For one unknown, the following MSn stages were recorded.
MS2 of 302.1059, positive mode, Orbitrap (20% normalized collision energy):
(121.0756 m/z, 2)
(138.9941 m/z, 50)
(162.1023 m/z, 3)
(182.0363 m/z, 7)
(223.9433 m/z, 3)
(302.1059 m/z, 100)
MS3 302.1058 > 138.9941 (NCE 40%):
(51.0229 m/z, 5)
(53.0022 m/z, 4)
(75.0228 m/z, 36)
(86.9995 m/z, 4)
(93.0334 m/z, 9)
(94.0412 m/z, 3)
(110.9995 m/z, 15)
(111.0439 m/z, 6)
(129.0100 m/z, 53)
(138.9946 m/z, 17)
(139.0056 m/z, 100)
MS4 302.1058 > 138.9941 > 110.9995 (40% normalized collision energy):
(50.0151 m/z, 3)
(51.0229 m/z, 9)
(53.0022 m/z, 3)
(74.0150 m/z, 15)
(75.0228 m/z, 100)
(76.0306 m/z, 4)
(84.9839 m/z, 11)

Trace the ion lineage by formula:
C16H17ClN3O+ -(C9H13N3)-> C7H4ClO+ -(CO)-> C6H4Cl+
PRECURSOR_TYPE: [M+H]+
Deduce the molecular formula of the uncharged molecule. C16H16ClN3O
Structure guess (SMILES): O=C(c1ccccc1Cl)N1CCN(c2ccccn2)CC1
